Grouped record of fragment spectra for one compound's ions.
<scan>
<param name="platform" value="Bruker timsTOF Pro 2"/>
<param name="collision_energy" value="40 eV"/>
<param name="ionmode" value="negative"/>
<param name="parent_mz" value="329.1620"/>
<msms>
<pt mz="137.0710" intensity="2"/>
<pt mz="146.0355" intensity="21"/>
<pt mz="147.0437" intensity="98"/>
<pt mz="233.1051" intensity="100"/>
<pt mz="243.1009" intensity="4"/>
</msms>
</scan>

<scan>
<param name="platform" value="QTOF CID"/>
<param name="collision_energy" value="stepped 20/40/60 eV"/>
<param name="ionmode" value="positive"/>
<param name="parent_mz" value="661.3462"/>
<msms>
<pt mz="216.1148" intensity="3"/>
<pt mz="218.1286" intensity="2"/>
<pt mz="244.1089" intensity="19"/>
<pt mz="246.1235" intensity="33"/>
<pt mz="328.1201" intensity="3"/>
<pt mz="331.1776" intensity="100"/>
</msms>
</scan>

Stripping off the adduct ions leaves 330.1693 from 329.1620 as [M-H]-; 330.1695 from 661.3462 as [2M+H]+.
Q: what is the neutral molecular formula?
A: C17H22N4O3
Q: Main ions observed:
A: from the [M-H]- precursor, 233.1051 C11H13N4O2-, 146.0355 C7H4N3O-
Q: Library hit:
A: 3-[5-(1-cyclopropylethyl)-1,2,4-oxadiazol-3-yl]-5-[(morpholin-4-yl)methyl]-1,2-dihydropyridin-2-one
Q: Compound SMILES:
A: o1nc(-c2cc(CN3CCOCC3)c[nH]c2=O)nc1C(C)C1CC1
